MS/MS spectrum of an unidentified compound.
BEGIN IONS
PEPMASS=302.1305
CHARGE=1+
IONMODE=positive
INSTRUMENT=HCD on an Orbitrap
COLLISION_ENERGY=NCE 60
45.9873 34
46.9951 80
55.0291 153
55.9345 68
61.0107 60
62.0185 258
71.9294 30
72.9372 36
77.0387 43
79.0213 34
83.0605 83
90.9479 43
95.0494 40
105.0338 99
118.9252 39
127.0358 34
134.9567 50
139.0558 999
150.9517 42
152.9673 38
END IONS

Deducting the [M+H]+ adduct from the precursor gives 302.1305 - 1.0073 = 301.1232 Da.
Taking C16H16FN3O2 from the 17 candidates at 5 ppm (+1.9 ppm error, RDBE 10).
Proposed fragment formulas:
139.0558 C8H8FO+, loss of C8H9N3O
105.0338 C7H5O+, loss of C9H12FN3O
77.0387 C6H5+, loss of C10H12FN3O2; phenyl
55.0291 C2H3N2+, loss of C14H14FNO2
Identified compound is 3-ETHYL-5-{1-[(3-FLUORO-4-METHOXYPHENYL)METHYL]-1H-PYRROL-2-YL}-1,2,4-OXADIAZOLE; C16H16FN3O2; c1ccc(-c2nc(CC)no2)n1Cc1ccc(OC)c(F)c1
